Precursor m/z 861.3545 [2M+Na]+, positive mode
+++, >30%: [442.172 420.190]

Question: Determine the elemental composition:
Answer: C22H24F3N3O2
Question: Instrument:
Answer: Bruker timsTOF Pro 2
Question: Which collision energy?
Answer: 20 eV
Question: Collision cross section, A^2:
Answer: 270.4
